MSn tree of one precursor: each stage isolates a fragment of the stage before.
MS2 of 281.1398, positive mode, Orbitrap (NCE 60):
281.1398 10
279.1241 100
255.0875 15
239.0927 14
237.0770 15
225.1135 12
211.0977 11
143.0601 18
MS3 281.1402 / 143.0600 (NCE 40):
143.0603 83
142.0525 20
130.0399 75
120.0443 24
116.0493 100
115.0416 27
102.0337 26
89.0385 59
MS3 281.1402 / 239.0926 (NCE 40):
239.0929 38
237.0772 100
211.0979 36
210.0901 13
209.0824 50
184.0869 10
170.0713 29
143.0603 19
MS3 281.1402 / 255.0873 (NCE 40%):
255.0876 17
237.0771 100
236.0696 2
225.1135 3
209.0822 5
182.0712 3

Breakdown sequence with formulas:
C16H17N4O+, minus C3H6 gives C13H11N4O+
Identify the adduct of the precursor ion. [M+H]+. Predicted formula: C16H16N4O. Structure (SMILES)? Cc1nn2c(nc(N3CCCC3)c3ccccc32)c1C=O.
